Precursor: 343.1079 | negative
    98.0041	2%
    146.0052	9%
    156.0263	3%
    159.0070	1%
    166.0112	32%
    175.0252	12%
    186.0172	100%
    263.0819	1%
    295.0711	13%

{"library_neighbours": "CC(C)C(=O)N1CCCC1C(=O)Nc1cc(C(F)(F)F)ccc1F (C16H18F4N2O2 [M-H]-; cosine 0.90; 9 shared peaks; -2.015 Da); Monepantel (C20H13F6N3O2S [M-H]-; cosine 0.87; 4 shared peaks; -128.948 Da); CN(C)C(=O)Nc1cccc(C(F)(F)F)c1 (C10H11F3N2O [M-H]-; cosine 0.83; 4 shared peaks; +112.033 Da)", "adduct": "[M-H]-", "formula": "C16H16F4N2O2", "rdbe": "8", "smiles": "O=C(Nc1cc(C(F)(F)F)ccc1F)C1CCCN1C(=O)C1CC1", "instrument": "Bruker timsTOF Pro 2", "collision_energy": "40 eV", "ccs": "176.0"}
